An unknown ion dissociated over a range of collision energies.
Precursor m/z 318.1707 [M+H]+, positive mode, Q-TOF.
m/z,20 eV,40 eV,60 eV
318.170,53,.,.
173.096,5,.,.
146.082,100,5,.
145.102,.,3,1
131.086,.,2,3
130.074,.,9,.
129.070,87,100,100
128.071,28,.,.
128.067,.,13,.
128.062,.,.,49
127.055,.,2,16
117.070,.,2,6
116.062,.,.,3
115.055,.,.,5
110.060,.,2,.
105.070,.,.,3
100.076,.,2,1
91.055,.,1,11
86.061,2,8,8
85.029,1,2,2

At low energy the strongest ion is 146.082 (C6H12NO3+), but at high energy 129.070 (C10H9+) outgrows it.
Which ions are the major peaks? 146.082 C6H12NO3+; 129.070 C10H9+; 128.071 C6H10NO2+; 128.062 C10H8+; 127.055 C10H7+; 91.055 C7H7+. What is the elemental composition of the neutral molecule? C18H23NO4. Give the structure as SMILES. O=C(O)CC1CN(C(=O)CC2CCc3ccccc3C2)CCO1.
